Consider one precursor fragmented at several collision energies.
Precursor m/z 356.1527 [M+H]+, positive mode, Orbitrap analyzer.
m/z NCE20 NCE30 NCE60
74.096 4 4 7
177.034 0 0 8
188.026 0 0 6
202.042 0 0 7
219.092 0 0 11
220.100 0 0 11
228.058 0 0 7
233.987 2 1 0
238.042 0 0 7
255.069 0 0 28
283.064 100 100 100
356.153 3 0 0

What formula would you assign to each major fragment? 283.064 C16H12ClN2O+, 255.069 C15H12ClN2+, 220.100 C15H12N2+, 219.092 C15H11N2+
Suggest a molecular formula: C20H22ClN3O
Annotation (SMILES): CCN(CC)Cc1cc(Nc2ccnc3cc(Cl)ccc23)ccc1O
Identified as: amodiaquine
